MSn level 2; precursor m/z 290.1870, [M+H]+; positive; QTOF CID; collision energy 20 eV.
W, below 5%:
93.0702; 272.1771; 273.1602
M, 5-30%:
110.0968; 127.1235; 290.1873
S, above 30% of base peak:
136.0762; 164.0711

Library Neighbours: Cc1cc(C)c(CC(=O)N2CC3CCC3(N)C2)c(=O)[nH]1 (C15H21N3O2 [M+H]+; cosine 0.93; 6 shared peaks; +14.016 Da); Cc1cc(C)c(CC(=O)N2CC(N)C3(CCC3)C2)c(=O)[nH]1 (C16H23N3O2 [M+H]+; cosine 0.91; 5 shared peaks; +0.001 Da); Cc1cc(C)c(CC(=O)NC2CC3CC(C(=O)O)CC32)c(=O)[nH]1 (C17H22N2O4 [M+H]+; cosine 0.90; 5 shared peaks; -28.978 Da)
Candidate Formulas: C16H23N3O2 (+2.4 ppm), C14H28NO3P (-3.3 ppm), C15H28ClNO2 (-3.9 ppm), C11H23F4N3O (+6.9 ppm); 9 CHNOPSFCl formulas within 10 ppm
Formula: C16H23N3O2
Fragments: 164.0711 C9H10NO2+; 136.0762 C8H10NO+; 127.1235 C7H15N2+; 110.0968 C7H12N+
Rdbe: 7
Smiles: Cc1cc(C)c(CC(=O)NC2CC(N)C23CCC3)c(=O)[nH]1
